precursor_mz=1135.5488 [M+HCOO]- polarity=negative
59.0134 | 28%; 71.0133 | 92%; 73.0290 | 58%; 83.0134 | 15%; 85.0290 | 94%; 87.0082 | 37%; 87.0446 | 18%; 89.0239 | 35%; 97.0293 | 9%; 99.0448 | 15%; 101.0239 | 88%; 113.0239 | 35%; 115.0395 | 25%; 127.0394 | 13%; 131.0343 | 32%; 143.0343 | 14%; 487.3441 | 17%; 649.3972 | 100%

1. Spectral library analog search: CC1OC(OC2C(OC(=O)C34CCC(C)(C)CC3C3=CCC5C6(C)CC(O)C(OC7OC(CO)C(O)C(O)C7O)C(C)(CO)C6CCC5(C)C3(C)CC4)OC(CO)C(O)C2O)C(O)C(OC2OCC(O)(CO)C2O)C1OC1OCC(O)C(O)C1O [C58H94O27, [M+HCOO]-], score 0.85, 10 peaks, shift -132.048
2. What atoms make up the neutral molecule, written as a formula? C53H86O23
3. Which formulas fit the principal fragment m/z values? 101.0239 C4H5O3-, 85.0290 C4H5O2-, 71.0133 C3H3O2-
4. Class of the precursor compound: Lipids and lipid-like molecules > Prenol lipids
5. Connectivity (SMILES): C1CC(C)(C)CC2C3=CCC4C5(C)CC(O)C(OC6OC(CO)C(O)C(O)C6O)C(C)(CO)C5CCC4(C)C3(C)CCC12C(=O)OC1OC(CO)C(O)C(O)C1OC1OC(C)C(OC2OCC(O)C(O)C2O)C(O)C1O
6. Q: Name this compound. Polygalasaponin F
7. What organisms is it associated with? Polygala japonica
8. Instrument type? Orbitrap ID-X
9. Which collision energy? NCE 60
